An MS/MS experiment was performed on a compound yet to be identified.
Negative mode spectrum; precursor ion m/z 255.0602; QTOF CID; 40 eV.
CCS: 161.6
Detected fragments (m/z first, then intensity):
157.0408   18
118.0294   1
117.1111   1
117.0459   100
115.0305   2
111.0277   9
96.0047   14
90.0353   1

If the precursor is [M-H]-, then M = 255.0602 + 1.0073 = 256.0675 Da.
Mass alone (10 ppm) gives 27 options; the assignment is C14H12N2OS, error +1.7 ppm, RDBE 10.
Diagnostic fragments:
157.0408 C9H5N2O-, loss of C5H6S
117.0459 C7H5N2-, loss of C7H6OS
111.0277 C6H7S-, loss of C8H4N2O
96.0047 C5H4S-, loss of C9H7N2O
Explained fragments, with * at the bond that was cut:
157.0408 *CC(=O)Nc1ccc(C#N)cc1
117.0459 *Nc1ccc(C#N)cc1
111.0277 *CCc1ccsc1
96.0047 *Cc1ccsc1
It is N-(4-cyanophenyl)-3-(thiophen-3-yl)propanamide, C14H12N2OS; SMILES string N#Cc1ccc(NC(=O)CCc2ccsc2)cc1.
